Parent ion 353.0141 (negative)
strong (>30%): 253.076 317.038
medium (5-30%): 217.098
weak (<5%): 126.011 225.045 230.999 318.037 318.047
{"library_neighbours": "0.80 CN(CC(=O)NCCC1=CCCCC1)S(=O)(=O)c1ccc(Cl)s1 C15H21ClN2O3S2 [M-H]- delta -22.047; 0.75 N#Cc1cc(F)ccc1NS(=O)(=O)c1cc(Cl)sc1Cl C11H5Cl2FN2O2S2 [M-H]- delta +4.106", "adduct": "[M+Cl]-", "candidate_formulas": "C13H10F4N2OS (-0.9 ppm), C12H15ClN2O4S (+1.9 ppm), C10H6N8O5 (-4.5 ppm), C12H15ClF4OS (-6.7 ppm), C13H13F2O5P (-6.8 ppm); 87 CHNOPSFCl formulas within 10 ppm", "formula": "C12H15ClN2O4S", "fragments": "318.047 C12H15ClN2O4S-; 317.038 C12H14ClN2O4S-; 126.011 C6H5ClN-", "groups": "amide, alcohol, sulfonamide, benzene ring, pyrrolidine, aryl chloride", "smiles": "CC1(O)CCN(C(=O)c2ccc(S(N)(=O)=O)c(Cl)c2)C1", "instrument": "Bruker timsTOF Pro 2", "collision_energy": "stepped 20/40/60 eV", "ccs": "233.1"}
